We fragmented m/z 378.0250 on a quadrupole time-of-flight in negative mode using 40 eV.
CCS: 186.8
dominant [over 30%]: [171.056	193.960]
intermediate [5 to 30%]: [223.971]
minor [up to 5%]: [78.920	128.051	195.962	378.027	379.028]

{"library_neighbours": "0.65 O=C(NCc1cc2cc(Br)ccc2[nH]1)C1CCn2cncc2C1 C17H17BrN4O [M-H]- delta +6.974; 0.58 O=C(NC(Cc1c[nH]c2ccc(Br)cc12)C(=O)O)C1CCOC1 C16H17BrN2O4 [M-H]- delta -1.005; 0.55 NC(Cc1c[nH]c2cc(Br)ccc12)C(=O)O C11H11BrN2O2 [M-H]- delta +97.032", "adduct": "[M-H]-", "neutral_mass": "379.0320", "formula": "C19H14BrN3O", "fragments": "193.960 C8H5BrN-, 171.056 C10H7N2O-, 78.920 Br-", "smiles": "O=C(NCc1cc2cc(Br)ccc2[nH]1)c1ccc2ncccc2c1"}
